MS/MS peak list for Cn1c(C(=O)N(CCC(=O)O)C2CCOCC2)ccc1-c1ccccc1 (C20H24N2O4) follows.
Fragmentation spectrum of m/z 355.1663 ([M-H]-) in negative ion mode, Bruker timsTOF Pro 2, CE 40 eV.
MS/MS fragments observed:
# MEDIUM [5–30 %]
283.1469 [C17H19N2O2-]
# TALL [> 30 %]
154.0666 [C11H8N-]	156.0821 [C11H10N-]
